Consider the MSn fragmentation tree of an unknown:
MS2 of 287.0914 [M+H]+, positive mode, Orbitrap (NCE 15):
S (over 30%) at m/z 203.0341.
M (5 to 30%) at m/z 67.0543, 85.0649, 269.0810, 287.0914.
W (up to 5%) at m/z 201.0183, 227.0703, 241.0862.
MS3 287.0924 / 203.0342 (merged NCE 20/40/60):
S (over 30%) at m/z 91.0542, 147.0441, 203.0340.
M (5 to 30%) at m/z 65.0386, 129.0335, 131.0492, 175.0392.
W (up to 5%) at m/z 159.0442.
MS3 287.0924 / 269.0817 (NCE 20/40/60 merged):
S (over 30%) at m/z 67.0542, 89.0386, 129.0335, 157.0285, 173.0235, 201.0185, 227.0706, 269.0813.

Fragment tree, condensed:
C16H15O5+, minus C5H8O gives C11H7O4+
C16H15O5+, minus H2O gives C16H13O4+
Formula: C16H14O5
Np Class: Shikimates and Phenylpropanoids; Coumarins; Furocoumarins
Smiles: CC1(C)OC1COc1c2occc2cc2ccc(=O)oc12
Name: Heraclenin
Reported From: Prangos uloptera, Ammi majus, among others
